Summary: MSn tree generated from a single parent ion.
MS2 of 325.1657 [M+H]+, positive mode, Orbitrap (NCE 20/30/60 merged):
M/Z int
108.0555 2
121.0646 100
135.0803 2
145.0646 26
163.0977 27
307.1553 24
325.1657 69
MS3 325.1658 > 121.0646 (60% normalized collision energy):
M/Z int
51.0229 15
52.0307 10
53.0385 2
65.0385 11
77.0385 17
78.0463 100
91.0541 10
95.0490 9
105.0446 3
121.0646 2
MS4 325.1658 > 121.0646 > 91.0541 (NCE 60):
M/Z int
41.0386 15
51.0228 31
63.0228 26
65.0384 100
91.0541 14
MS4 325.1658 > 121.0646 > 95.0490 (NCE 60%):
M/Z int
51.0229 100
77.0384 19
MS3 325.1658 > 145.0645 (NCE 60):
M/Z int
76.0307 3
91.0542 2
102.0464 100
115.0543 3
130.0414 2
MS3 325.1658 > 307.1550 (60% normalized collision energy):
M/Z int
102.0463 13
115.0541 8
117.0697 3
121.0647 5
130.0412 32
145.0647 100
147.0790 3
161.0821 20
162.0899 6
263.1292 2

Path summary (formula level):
C18H21N4O2+ -(C10H12N4O)-> C8H9O+ -(CH2O)-> C7H7+
C18H21N4O2+ -(C10H12N4O)-> C8H9O+ -(C2H2)-> C6H7O+
C18H21N4O2+ -(C8H12N4O)-> C10H9O+
C18H21N4O2+ -(H2O)-> C18H19N4O+
{"formula": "C18H20N4O2", "smiles": "CCc1nc2c(NC(=O)CCc3ccc(OC)cc3)cccn2n1", "name": "N-{2-ETHYL-[1,2,4]TRIAZOLO[1,5-A]PYRIDIN-8-YL}-3-(4-METHOXYPHENYL)PROPANAMIDE"}
